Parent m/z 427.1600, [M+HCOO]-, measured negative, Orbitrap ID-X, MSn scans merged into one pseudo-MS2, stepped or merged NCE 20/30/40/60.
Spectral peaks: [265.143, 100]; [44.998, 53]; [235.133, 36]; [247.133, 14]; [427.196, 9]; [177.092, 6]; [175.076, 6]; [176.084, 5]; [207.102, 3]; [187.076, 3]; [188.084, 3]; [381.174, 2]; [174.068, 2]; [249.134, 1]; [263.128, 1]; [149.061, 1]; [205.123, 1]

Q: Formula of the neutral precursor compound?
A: C19H26O8
Q: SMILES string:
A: C1(OC(C)=O)CC2(COC(C)=O)C(C=C1C)OC1C(O)C(O)C2(C)C12CO2
Q: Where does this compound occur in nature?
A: Magnolia denudata, Magnolia ovata, Magnolia acuminata
